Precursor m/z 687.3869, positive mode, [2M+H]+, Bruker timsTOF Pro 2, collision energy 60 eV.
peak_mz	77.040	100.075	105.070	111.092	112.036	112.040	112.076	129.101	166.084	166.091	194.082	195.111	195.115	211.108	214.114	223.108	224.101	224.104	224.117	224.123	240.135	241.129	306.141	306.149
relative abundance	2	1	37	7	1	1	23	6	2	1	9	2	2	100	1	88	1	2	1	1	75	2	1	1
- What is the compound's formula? C19H25N3O3
- Precursor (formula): C38H51N6O6+
- Functional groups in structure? amide; lactam; benzene ring; piperidine
- Top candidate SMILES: CC(c1ccccc1)N1CC(C(=O)N2CCCC(C(N)=O)C2)CC1=O
